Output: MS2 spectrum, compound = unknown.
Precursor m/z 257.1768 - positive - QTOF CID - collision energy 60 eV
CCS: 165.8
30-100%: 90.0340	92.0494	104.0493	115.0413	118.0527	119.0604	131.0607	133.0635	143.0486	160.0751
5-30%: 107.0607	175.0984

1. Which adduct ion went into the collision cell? [M+H]+
2. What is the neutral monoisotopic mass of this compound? 256.1688
3. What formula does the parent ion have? C15H21N4+
4. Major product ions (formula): 160.0751 C8H8N4+, 92.0494 C6H6N+, 90.0340 C6H4N+
5. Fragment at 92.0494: C6H6N+
6. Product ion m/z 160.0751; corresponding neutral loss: C7H13
7. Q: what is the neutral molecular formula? C15H20N4
8. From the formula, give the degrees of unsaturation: 8
9. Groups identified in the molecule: aniline nitrogen; benzene ring
10. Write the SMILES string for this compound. CC(Nc1cccc(-c2ncn(C)n2)c1)C1CCC1
